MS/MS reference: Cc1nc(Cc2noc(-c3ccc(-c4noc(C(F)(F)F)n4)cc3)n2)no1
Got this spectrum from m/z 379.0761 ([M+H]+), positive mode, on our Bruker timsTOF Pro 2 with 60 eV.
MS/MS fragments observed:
68.9955 (27)
75.0235 (20)
90.0346 (51)
108.0249 (7)
116.0374 (100)
127.0294 (11)
135.0357 (22)
144.0323 (97)
146.0245 (7)
155.0357 (7)
158.0214 (10)
163.0312 (19)
165.0263 (17)
193.0214 (12)
213.0275 (7)
241.0249 (37)
Ion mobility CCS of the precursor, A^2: 186.5
